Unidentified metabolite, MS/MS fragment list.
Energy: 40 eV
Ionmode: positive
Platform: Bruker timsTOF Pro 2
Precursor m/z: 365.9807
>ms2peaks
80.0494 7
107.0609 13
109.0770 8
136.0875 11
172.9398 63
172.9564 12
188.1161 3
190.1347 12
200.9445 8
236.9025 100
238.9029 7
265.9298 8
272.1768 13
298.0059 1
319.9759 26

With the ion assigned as [M+H]+, the free molecule has mass 365.9807 - 1.0073 = 364.9734.
The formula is C12H13BrFNO4S (+0.4 ppm, RDBE 6).
What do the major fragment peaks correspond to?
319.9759 C11H12BrFNO2S+, loss of formic acid (or H2O + CO) (CH2O2)
265.9298 C7H6BrFNO2S+, loss of C5H8O2
236.9025 C6H3BrFO2S+, loss of C6H11NO2
172.9398 C6H3BrF+, loss of C6H11NO4S
80.0494 C5H6N+, loss of C7H8BrFO4S
It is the C12H13BrFNO4S compound drawn as O=C(O)C1CCCN(S(=O)(=O)c2ccc(Br)c(F)c2)C1.
